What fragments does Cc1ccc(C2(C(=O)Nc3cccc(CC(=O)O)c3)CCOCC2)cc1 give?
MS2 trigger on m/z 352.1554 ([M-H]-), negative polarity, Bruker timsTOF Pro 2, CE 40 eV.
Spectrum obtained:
132.0442 563
175.1129 710
175.1190 137
216.1016 96
308.1656 999
Collision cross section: 191.5
